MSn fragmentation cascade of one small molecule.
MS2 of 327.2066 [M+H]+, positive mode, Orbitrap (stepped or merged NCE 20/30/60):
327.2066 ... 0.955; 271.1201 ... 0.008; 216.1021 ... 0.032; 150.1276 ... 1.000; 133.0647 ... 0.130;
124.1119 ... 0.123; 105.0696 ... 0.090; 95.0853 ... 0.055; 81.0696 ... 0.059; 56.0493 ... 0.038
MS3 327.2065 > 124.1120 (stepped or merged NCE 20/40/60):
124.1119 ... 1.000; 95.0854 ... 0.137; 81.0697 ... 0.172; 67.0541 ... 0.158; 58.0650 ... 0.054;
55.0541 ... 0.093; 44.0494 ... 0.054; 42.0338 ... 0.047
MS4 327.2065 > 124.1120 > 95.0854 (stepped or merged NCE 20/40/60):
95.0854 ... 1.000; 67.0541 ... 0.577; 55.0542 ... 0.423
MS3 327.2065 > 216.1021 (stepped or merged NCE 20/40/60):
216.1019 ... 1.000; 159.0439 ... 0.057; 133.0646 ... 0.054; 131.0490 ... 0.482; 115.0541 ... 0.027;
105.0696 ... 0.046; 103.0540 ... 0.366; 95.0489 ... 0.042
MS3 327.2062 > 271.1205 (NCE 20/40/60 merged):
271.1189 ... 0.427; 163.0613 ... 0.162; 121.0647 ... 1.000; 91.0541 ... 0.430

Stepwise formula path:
C20H27N2O2+ -(C12H13NO2)-> C8H14N+ -(CH3N)-> C7H11+
C20H27N2O2+ -(C7H13N)-> C13H14NO2+
FORMULA: C20H26N2O2
SMILES: O=C(C1CCc2ccccc2O1)N1CC(N2CC3CCCC3C2)C1
